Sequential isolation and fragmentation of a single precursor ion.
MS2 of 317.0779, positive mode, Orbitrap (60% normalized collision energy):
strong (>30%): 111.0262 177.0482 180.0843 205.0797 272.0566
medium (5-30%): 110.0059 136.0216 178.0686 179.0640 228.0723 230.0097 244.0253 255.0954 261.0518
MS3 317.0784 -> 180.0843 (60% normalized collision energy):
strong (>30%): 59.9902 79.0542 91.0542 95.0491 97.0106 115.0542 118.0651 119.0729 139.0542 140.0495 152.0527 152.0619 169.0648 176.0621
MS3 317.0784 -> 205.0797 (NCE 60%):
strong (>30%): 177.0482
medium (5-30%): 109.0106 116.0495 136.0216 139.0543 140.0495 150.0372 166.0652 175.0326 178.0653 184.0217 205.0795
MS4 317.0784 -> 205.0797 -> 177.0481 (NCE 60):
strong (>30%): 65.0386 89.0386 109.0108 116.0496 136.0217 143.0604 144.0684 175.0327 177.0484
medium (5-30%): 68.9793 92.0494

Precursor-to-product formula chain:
C16H17N2OS2+ -(C6H3NOS)-> C10H14NS+
C16H17N2OS2+ -(C5H4OS)-> C11H13N2S+ -(C2H4)-> C9H9N2S+
- PRECURSOR_TYPE: [M+H]+
- Formula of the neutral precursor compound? C16H16N2OS2
- Write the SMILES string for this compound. CC1N=C(c2cccs2)c2c(sc3c2CCCC3)NC1=O
